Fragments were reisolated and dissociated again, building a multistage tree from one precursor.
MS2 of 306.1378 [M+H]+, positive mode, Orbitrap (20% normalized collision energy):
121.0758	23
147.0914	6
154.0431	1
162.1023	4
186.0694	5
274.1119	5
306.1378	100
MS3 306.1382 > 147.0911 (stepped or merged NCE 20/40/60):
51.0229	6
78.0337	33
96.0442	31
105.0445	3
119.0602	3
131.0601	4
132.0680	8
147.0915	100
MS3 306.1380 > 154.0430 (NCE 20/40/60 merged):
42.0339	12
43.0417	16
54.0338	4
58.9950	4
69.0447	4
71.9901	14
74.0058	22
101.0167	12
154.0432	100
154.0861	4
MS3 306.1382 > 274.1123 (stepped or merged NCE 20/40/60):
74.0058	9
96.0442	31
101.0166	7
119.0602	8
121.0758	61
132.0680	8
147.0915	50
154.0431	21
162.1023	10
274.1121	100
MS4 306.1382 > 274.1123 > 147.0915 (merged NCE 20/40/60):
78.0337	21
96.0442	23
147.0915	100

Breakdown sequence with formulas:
C14H20N5OS+ -(C5H9N3OS)-> C9H11N2+
C14H20N5OS+ -(C8H12N2O)-> C6H8N3S+
C14H20N5OS+ -(CH4O)-> C13H16N5S+ -(C4H5N3S)-> C9H11N2+
1. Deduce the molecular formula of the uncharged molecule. C14H19N5OS
2. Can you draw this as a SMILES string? COCCc1nsc(N2CCN(c3ccccn3)CC2)n1
